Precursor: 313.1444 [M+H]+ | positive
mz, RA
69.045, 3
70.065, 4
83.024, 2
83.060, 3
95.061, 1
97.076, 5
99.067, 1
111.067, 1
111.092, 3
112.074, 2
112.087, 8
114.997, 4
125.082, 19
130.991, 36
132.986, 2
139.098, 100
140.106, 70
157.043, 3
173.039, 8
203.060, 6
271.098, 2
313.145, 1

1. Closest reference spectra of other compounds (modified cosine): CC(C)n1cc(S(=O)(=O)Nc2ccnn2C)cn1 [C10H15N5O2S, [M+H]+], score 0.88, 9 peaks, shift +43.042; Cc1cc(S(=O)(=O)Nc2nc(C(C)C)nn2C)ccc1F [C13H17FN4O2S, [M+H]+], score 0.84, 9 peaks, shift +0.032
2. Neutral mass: 312.1368
3. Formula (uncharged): C12H20N6O2S
4. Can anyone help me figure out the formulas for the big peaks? 139.098 C6H11N4+; 130.991 C3H3N2O2S+; 125.082 C5H9N4+
5. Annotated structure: CC(C)c1nc(NS(=O)(=O)c2cnn(C(C)C)c2)n(C)n1
6. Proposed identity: N-[1-methyl-3-(propan-2-yl)-1H-1,2,4-triazol-5-yl]-1-(propan-2-yl)-1H-pyrazole-4-sulfonamide
7. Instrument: Bruker timsTOF Pro 2
8. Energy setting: 40 eV
9. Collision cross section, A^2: 177.3
